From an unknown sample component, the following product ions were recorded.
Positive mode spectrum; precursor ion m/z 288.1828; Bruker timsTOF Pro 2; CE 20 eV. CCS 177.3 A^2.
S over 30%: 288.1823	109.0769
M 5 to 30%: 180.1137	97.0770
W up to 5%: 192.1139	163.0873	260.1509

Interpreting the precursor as [M+H]+ gives M = 288.1828 - 1.0073, i.e. 287.1755 Da.
Formula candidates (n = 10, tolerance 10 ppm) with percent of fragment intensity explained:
C12H22FN5O2 -0.8 ppm, 93%
C13H26N3O2P -2.6 ppm, 90%
C15H21N5O +3.2 ppm, 100%
C12H25N5OS -8.6 ppm, 90%
Formula C15H21N5O matches the most product ion signal (+3.2 ppm, 8 rings plus double bonds).
Fragment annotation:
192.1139 C10H14N3O+, loss of C5H8N2
180.1137 C9H14N3O+, loss of C6H8N2
163.0873 C9H11N2O+, loss of C6H11N3
109.0769 C6H9N2+, loss of C9H13N3O
97.0770 C5H9N2+, loss of C10H13N3O
Best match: Cc1[nH]nc(C)c1CNC(=O)c1c(C2CCC2)cnn1C [C15H21N5O]
